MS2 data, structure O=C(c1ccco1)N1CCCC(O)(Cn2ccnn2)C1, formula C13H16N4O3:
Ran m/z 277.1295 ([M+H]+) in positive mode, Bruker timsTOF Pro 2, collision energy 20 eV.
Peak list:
Product m/z|Relative [%]|ion
95.013|100|C5H3O2+
96.081|9|C6H10N+
97.065|6|C6H9O+
162.092|12|C10H12NO+
178.087|28|C10H12NO2+
190.087|69|C11H12NO2+
194.082|2|C10H12NO3+
208.098|11|C11H14NO3+
249.124|5|
259.118|2|C13H15N4O2+
277.129|22|C13H17N4O3+
Ion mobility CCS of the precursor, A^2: 157.7
